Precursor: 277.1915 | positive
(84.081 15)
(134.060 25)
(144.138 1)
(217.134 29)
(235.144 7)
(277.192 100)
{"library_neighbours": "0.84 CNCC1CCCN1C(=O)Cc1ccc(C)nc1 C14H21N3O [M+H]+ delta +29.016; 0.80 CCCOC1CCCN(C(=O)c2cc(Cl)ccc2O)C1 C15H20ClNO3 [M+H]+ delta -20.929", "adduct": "[M+H]+", "neutral_mass": "276.1838", "candidate_formulas": "C9H24N8S (-0.9 ppm), C16H24N2O2 (+1.6 ppm), C13H25FN2O3 (-2.5 ppm), C14H29O3P (-4.4 ppm), C11H25ClN6 (+4.7 ppm)", "formula": "C16H24N2O2", "groups": "amide, pyridine, piperidine", "smiles": "CC(C)OC1CCN(C(=O)CCc2cccnc2)CC1", "instrument": "Orbitrap ID-X", "collision_energy": "NCE 20%"}
